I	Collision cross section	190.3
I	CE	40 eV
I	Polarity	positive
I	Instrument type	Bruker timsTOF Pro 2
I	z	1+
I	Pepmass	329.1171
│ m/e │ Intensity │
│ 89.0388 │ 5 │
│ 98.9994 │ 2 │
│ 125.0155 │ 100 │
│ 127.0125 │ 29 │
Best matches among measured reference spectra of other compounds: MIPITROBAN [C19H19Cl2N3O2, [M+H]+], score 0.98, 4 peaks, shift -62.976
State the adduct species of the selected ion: [M+H]+
What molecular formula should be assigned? C17H17ClN4O
Annotated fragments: 125.0155 C7H6Cl+, 89.0388 C7H5+
Groups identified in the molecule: amide, nitrile, benzene ring, pyrazole, aryl chloride
Tentative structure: CC1CC(C#N)(C(=O)Nc2cnn(Cc3ccc(Cl)cc3)c2)C1
What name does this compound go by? N-{1-[(4-chlorophenyl)methyl]-1H-pyrazol-4-yl}-1-cyano-3-methylcyclobutane-1-carboxamide
